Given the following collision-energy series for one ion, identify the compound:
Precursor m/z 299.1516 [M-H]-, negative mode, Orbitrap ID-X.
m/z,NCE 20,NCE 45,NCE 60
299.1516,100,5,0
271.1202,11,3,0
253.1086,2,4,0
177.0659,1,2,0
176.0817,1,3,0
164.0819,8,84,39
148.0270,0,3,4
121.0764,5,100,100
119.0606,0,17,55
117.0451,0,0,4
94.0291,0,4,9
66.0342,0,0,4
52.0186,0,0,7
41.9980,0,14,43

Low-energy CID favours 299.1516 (C16H19N4O2-), whereas high-energy CID favours 121.0764 (C7H9N2-).
For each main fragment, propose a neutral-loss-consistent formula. 271.1202 C14H15N4O2-, 164.0819 C8H10N3O-, 121.0764 C7H9N2-, 119.0606 C7H7N2-, 41.9980 CNO-. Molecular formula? C16H20N4O2. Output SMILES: CCOc1ncccc1CNC(=O)c1n[nH]c2c1CCCC2. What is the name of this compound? N-[(2-ETHOXYPYRIDIN-3-YL)METHYL]-4,5,6,7-TETRAHYDRO-1H-INDAZOLE-3-CARBOXAMIDE.
